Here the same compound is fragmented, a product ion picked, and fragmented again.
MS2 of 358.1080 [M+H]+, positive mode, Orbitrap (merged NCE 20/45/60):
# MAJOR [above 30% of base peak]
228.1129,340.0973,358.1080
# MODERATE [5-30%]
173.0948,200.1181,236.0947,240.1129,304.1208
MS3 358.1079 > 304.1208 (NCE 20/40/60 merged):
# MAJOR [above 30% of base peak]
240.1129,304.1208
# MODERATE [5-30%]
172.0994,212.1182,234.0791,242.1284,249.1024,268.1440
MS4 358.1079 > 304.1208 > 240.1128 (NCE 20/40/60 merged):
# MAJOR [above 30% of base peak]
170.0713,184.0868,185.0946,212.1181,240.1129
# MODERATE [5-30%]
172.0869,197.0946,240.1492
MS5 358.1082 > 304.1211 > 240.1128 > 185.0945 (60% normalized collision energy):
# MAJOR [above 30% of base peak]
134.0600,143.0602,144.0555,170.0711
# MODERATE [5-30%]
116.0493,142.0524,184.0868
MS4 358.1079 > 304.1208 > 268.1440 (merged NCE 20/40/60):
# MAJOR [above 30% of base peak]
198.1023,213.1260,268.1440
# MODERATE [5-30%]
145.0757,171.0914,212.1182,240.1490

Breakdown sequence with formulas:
C16H22Cl2N3O2+ -(ClH3O)-> C16H19ClN3O+ -(C2H5Cl)-> C14H14N3O+ -(C3H3O)-> C11H11N3+
C16H22Cl2N3O2+ -(ClH3O)-> C16H19ClN3O+ -(ClH)-> C16H18N3O+
1. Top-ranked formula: C16H21Cl2N3O2
2. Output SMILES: Cn1c(CCCC(=O)O)nc2cc(N(CCCl)CCCl)ccc21
3. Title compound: Bendamustine
